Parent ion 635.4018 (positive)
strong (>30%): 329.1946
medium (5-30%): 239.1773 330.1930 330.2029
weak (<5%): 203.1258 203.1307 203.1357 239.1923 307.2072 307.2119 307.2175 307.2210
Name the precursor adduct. [2M+Na]+
neutral_monoisotopic_mass: 306.2056
Elemental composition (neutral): C16H26N4O2
The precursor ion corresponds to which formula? C32H52N8NaO4+
Any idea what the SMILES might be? CCN1CCN(C(=O)C2(O)CCCCC2)CC1c1ncc[nH]1
Instrument: Bruker timsTOF Pro 2
Energy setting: 40 eV
CCS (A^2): 252.2
